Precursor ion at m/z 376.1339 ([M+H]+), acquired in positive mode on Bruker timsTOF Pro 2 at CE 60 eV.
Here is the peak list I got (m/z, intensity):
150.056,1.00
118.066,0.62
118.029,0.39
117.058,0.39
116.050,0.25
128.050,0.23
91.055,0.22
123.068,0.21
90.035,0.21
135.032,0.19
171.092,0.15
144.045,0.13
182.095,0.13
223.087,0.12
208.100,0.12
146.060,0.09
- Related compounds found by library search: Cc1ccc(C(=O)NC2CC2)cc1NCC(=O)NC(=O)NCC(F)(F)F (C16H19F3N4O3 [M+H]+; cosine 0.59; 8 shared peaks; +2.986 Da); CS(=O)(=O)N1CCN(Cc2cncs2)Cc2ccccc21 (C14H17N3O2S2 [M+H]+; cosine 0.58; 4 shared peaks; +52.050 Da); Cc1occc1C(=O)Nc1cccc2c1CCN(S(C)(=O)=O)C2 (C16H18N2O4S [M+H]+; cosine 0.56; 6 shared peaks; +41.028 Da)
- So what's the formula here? C18H21N3O4S
- Which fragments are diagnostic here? 91.055 = benzyl/tropylium
- Translate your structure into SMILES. CCNS(=O)(=O)c1ccc2c(c1)N(C(=O)Cc1ccc(OC)cn1)CC2
